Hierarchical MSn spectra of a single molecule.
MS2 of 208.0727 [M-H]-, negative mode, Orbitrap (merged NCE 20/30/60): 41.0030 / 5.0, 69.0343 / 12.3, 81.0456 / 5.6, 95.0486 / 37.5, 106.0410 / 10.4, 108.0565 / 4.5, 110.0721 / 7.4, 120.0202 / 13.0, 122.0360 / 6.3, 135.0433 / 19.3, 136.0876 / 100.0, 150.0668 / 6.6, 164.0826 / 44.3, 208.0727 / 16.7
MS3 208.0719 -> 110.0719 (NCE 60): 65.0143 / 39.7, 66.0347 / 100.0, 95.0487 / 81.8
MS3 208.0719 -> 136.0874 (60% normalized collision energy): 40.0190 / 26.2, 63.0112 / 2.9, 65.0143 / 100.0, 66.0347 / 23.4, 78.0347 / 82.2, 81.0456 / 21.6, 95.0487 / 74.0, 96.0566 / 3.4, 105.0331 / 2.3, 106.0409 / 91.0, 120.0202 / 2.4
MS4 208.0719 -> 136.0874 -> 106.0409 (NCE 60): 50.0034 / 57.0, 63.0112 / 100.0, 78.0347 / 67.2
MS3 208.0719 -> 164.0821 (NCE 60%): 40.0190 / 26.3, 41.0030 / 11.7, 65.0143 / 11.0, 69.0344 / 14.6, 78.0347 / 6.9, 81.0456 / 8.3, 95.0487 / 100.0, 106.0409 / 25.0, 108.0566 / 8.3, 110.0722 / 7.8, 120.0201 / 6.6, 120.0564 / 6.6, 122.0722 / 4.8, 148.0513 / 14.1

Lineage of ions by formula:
C9H10N3O3- -(C4H2O3)-> C5H8N3-
C9H10N3O3- -(C2O3)-> C7H10N3- -(C2H6)-> C5H4N3-
C9H10N3O3- -(CO2)-> C8H10N3O-
Question: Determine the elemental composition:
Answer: C9H11N3O3
Question: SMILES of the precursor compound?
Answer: C(=O)(O)CN1C(=O)CCn2nc(C)cc21
